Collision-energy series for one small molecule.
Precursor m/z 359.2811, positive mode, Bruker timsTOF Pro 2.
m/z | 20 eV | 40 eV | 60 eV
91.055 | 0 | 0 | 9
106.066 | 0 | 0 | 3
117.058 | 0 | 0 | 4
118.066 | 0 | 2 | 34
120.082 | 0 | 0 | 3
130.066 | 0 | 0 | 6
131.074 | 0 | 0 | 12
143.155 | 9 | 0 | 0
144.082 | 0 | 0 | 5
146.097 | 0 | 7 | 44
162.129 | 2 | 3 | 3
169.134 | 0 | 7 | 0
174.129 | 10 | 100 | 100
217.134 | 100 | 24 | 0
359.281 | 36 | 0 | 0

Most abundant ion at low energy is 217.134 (C13H17N2O+); at high energy it is 174.129 (C12H16N+).
Question: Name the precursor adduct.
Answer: [M+H]+
Question: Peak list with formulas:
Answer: 217.134 C13H17N2O+, 174.129 C12H16N+, 146.097 C10H12N+, 131.074 C9H9N+, 118.066 C8H8N+
Question: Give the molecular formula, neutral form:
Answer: C21H34N4O
Question: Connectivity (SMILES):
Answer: CCN(C)CC1CCN(C(=O)NCc2ccccc2N2CCCCC2)C1
